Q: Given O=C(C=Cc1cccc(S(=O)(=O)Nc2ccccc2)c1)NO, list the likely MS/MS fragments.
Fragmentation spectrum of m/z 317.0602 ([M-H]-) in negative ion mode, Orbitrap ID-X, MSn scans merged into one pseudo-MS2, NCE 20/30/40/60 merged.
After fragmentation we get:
Major, above 30% of base peak | 92.0502 [C6H6N-], 235.0869, 245.0507, 317.0591 [C15H13N2O4S-]
Moderate, 5-30% | 91.0424 [C6H5N-], 114.0347 [C8H4N-], 143.0372, 144.0452 [C9H6NO-], 192.0810, 207.0920, 256.0429 [C14H10NO2S-], 299.0485 [C15H11N2O3S-]
